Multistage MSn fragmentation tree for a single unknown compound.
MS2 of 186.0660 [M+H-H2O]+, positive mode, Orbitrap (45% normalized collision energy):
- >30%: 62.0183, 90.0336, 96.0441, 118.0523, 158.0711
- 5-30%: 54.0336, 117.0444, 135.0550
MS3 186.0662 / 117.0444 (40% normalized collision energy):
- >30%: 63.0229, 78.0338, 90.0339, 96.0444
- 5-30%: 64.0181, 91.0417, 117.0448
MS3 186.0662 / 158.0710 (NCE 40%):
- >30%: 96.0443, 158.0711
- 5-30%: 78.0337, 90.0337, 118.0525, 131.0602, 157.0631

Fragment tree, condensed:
C10H8N3O+, minus CO gives C9H8N3+
Q: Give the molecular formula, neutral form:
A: C10H9N3O2
Q: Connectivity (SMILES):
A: Cc1cc(C(=O)O)nn1-c1ccccn1
